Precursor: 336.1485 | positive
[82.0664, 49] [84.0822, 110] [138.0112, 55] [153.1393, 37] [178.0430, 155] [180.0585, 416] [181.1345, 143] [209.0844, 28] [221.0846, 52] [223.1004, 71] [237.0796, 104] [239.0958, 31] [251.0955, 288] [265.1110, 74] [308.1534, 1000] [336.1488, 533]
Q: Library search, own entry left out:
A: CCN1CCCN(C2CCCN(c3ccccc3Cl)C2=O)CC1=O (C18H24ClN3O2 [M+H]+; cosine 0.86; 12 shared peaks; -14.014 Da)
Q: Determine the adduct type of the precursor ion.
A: [M+H]+
Q: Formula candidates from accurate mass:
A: C13H23FN3O4P (+0.6 ppm), C17H22ClN3O2 (+3.5 ppm), C22H22ClN (-8.5 ppm); 46 CHNOPSFCl formulas within 10 ppm
Q: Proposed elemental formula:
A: C17H22ClN3O2
Q: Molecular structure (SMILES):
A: CN1CCCN(C2CCCN(c3ccccc3Cl)C2=O)CC1=O
Q: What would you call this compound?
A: 4-[1-(2-chlorophenyl)-2-oxopiperidin-3-yl]-1-methyl-1,4-diazepan-2-one
Q: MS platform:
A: Bruker timsTOF Pro 2
Q: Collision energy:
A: stepped 20/40/60 eV
Q: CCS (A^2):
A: 173.8
